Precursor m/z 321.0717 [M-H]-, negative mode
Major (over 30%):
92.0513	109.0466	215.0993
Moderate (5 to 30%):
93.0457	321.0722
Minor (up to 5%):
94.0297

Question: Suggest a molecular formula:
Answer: C15H15FN2O3S
Question: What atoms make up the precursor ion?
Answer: C15H14FN2O3S-
Question: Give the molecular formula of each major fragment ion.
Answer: 109.0466 C7H6F-
Question: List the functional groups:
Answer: amide; sulfone; benzene ring; pyridine; aryl fluoride
Question: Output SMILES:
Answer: O=C(CS(=O)(=O)c1ccccn1)NCCc1ccc(F)cc1
Question: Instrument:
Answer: Bruker timsTOF Pro 2
Question: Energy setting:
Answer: 20/40/60 eV combined
Question: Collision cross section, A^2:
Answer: 173.6
